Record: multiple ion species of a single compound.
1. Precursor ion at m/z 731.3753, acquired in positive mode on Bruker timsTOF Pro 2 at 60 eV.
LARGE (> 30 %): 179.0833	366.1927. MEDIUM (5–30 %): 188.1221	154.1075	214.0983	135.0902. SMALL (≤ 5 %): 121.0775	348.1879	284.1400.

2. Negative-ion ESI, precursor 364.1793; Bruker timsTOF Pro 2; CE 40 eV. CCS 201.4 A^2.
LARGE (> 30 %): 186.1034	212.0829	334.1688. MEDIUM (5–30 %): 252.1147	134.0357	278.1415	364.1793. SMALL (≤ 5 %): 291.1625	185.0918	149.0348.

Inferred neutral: 365.1840 from 731.3753 as [2M+H]+, 365.1866 from 364.1793 as [M-H]-
{"formula": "C20H23N5O2", "fragments": "from the [2M+H]+ precursor, 366.1927 C20H24N5O2+, 214.0983 C12H12N3O+, 179.0833 C9H11N2O2+, 135.0902 C8H11N2+, 121.0775 C7H9N2+", "name": "(2R,3R)-N-[3-(3,5-dimethylphenyl)-1H-pyrazol-5-yl]-2-(1-methyl-1H-imidazol-2-yl)oxolane-3-carboxamide", "smiles": "Cc1cc(C)cc(-c2cc(NC(=O)C3CCOC3c3nccn3C)[nH]n2)c1"}
